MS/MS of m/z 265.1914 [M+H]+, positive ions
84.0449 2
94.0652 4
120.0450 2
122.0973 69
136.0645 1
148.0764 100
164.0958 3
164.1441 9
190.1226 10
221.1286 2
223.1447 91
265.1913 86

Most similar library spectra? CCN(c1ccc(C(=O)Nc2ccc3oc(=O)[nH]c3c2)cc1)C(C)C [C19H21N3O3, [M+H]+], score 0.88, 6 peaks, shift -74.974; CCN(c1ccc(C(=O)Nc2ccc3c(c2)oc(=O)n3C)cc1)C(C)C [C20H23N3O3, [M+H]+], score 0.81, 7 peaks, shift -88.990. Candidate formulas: C8H24N8S (-1.3 ppm), C15H24N2O2 (+1.3 ppm), C14H29ClO2 (-5.6 ppm); 7 CHNOPSFCl formulas within 10 ppm. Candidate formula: C15H24N2O2. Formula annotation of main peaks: 223.1447 C12H19N2O2+; 148.0764 C9H10NO+; 122.0973 C8H12N+. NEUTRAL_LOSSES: C3H6 (propene) to 223.1447. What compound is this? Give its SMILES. CC(C)N(CC)c1ccc(C(=O)NCC(C)O)cc1. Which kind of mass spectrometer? Bruker timsTOF Pro 2. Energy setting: 20 eV. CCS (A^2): 171.0.
